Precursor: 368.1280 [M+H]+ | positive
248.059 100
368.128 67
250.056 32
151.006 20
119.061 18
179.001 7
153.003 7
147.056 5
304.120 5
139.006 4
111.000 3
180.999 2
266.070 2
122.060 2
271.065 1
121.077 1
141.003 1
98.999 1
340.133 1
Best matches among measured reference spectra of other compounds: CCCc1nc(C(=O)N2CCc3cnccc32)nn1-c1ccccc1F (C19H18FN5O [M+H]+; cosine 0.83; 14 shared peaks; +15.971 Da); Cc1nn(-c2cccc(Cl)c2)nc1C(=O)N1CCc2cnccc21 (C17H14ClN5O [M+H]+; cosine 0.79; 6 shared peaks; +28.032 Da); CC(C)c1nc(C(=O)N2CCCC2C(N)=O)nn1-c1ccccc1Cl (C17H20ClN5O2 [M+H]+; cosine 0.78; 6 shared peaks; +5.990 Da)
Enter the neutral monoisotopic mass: 367.1200
Candidate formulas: C12H24ClF2NO7 (-0.6 ppm), C14H15F2N7O3 (+0.8 ppm), C11H24F3N3O3S2 (-1.1 ppm), C19H18ClN5O (+2.0 ppm), C21H18FNO4 (-3.4 ppm); 101 CHNOPSFCl formulas within 10 ppm
What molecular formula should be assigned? C19H18ClN5O
Peak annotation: 248.059 C12H11ClN3O+; 147.056 C8H7N2O+; 119.061 C7H7N2+
Identify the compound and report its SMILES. CCCc1nc(C(=O)N2CCc3cnccc32)nn1-c1ccccc1Cl
MS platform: Bruker timsTOF Pro 2
Energy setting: 40 eV
Collision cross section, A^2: 193.8
